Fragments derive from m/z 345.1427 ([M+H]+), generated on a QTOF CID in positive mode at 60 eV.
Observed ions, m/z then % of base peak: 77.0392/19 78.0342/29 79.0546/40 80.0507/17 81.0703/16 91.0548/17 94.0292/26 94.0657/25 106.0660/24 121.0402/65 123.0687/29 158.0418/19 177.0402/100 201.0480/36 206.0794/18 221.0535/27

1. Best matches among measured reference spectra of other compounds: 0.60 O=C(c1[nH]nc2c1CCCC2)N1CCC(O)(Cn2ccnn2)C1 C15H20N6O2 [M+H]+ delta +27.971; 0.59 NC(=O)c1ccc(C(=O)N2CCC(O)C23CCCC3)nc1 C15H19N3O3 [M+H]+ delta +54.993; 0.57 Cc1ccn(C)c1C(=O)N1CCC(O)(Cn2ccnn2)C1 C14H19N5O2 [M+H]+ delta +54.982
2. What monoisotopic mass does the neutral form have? 344.1348
3. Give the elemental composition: C16H19F3N2O3
4. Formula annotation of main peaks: 221.0535 C8H8F3N2O2+; 177.0402 C7H6F3NO+; 158.0418 C7H6F2NO+; 121.0402 C6H5N2O+; 94.0657 C6H8N+; 94.0292 C5H4NO+; 79.0546 C6H7+; 78.0342 C5H4N+
5. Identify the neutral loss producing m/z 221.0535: C8H12O
6. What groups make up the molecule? amide, pyridine, trifluoromethyl
7. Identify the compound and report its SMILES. n1ccc(C(=O)NC2CCOC23CCCC3)cc1OCC(F)(F)F
